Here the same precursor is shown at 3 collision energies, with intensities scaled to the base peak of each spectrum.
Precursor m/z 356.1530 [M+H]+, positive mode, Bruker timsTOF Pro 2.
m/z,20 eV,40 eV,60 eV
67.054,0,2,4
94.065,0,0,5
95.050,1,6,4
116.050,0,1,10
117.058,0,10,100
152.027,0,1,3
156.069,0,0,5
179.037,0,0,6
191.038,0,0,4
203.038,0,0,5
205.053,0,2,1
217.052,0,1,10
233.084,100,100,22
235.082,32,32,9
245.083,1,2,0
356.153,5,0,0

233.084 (C13H14ClN2+) rules the low-energy spectrum, and 117.058 (C8H7N+) rules the high-energy one.
Fragments	233.084 C13H14ClN2+, 117.058 C8H7N+
Formula	C20H22ClN3O
Smiles	C(#CC(=O)N1CC(C)(C)C1c1nccn1-c1cccc(Cl)c1)C(C)C
Name	1-{2-[1-(3-chlorophenyl)-1H-imidazol-2-yl]-3,3-dimethylazetidin-1-yl}-4-methylpent-2-yn-1-one
